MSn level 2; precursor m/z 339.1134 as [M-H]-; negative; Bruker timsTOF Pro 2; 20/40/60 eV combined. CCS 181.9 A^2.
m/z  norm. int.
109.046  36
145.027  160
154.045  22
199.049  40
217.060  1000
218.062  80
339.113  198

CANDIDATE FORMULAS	C22H16N2O2 (-1.5 ppm), C17H16F4N2O (+2.4 ppm), C12H22F5O3P (-5.9 ppm), C9H18ClFN8O3 (+9.5 ppm); 70 CHNOPSFCl formulas within 10 ppm
FORMULA	C17H16F4N2O
SMILES	O=C(CNc1ccc(C(F)(F)F)cc1)NCCc1ccc(F)cc1
